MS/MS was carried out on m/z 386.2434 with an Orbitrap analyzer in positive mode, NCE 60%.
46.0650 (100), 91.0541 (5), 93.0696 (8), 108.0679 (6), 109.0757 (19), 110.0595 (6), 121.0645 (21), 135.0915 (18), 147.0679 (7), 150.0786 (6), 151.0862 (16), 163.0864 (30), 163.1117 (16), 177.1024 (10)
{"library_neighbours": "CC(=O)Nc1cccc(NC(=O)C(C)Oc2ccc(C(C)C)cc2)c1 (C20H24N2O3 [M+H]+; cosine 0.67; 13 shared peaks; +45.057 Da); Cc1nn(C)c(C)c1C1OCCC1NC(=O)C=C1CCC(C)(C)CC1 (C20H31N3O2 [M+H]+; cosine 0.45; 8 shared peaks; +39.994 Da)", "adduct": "[M+H-H2O]+", "neutral_mass": "403.2471", "formula": "C22H33N3O4", "smiles": "Cc1[nH]c(C(=O)N2CCC(CC(=O)N3CCCC3)CC2)c(C)c1C(=O)OC(C)C", "name": "PROPAN-2-YL 2,4-DIMETHYL-5-{4-[2-OXO-2-(PYRROLIDIN-1-YL)ETHYL]PIPERIDINE-1-CARBONYL}-1H-PYRROLE-3-CARBOXYLATE"}
